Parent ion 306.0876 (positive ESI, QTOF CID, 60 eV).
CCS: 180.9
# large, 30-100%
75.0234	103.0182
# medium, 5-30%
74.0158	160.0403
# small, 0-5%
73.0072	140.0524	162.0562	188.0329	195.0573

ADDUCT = [M+H]+
FORMULA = C17H11N3O3
GROUPS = amide; imide; nitrile; benzene ring
SMILES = c12cc(C(=O)Nc3ccc(C#N)cc3)ccc1C(=O)N(C)C2=O
